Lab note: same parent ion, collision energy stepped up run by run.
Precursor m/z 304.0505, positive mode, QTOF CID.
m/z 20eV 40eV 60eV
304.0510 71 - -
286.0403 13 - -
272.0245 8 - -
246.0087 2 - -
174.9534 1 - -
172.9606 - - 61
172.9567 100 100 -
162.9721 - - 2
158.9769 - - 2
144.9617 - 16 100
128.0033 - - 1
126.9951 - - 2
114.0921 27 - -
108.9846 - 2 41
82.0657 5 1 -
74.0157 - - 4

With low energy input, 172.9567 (C7H3Cl2O+) is the prominent product ion; with high energy input, 144.9617 (C6H3Cl2+) is.
ADDUCT: [M+H]+
FRAGMENTS: 286.0403 C13H14Cl2NO2+, 172.9567 C7H3Cl2O+, 144.9617 C6H3Cl2+, 114.0921 C6H12NO+, 108.9846 C6H2Cl+
FORMULA: C13H15Cl2NO3
SMILES: C(=O)(c1ccc(Cl)cc1Cl)N1CC(OC)CC1CO
